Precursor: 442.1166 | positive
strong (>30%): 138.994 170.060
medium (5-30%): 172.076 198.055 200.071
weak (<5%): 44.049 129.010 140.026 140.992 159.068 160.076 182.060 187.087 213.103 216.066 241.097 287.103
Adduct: [M+H]+
Formula: C22H20ClN3O5
Fragments: 198.055 C12H8NO2+; 170.060 C11H8NO+; 138.994 C7H4ClO+
Groups: carboxylic acid, amide, benzene ring, pyridine, aryl chloride
Smiles: OC(=O)C(C)NC(=O)C(Cc1cc(=O)[nH]c2ccccc12)NC(=O)c1ccc(Cl)cc1
Instrument: Orbitrap ID-X
Collision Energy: NCE 60
